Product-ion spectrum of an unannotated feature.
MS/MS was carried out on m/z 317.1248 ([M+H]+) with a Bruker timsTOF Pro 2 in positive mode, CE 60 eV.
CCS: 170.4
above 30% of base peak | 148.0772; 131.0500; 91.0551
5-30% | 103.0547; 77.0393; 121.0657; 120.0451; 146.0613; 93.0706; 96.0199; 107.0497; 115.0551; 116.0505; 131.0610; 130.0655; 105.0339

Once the [M+H]+ adduct is accounted for, M = 317.1248 - 1.0073 = 316.1175 Da.
My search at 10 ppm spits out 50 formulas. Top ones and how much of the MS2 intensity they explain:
C15H16N4O4 +1.2 ppm, 100%
C12H17FN4O5 -2.4 ppm, 100%
C10H17ClN8O2 +3.9 ppm, 100%
C9H17N8O3P +4.4 ppm, 100%
Candidate C15H16N4O4 preferred (+1.2 ppm, RDBE 10); candidates such as C12H17FN4O5 achieve the same coverage only with more heteroatom kinds.
Major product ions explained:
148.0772 C9H10NO+, loss of C6H7N3O3
131.0500 C9H7O+, loss of C6H10N4O3
121.0657 C8H9O+, loss of C7H8N4O3
120.0451 C7H6NO+, loss of C8H11N3O3
103.0547 C8H7+, loss of C7H10N4O4
91.0551 C7H7+, loss of C8H10N4O4; benzyl/tropylium
77.0393 C6H5+, loss of C9H12N4O4; phenyl
Conclusion: 4-(1-ethyl-1H-1,2,3-triazole-5-carbonyl)-2,3,4,5-tetrahydro-1,4-benzoxazepine-5-carboxylic acid, C15H16N4O4, CCn1nncc1C(=O)N1CCOc2ccccc2C1C(=O)O.
